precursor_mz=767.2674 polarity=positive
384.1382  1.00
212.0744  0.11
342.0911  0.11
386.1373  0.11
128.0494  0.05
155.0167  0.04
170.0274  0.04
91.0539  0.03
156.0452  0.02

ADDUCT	[2M+H]+
NEUTRAL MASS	383.1304
FORMULA	C20H21N3O3S
PRECURSOR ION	C40H43N6O6S2+
FRAGMENTS	212.0744 C10H14NO2S+; 170.0274 C7H8NO2S+; 128.0494 C9H6N+
SMILES	CC(C)NS(=O)(=O)c1cccc(CNC(=O)c2ccc3ccccc3n2)c1
NAME	N-({3-[(propan-2-yl)sulfamoyl]phenyl}methyl)quinoline-2-carboxamide
INSTRUMENT	Bruker timsTOF Pro 2
COLLISION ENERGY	20/40/60 eV combined
CCS	254.6
